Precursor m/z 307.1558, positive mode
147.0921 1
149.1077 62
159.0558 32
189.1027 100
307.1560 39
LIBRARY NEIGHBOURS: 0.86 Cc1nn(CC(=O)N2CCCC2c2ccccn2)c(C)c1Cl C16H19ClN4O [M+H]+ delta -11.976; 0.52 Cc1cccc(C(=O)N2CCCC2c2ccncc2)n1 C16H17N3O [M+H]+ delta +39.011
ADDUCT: [M+H]+
CANDIDATE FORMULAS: C18H18N4O (+1.5 ppm), C15H19FN4O2 (-2.2 ppm), C13H18F4N4 (+5.8 ppm); 28 CHNOPSFCl formulas within 10 ppm
FORMULA: C18H18N4O
SMILES: O=C(Cn1cnc2ccccc21)N(Cc1ccccn1)C1CC1
INSTRUMENT: Bruker timsTOF Pro 2
COLLISION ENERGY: 20 eV
CCS: 173.8
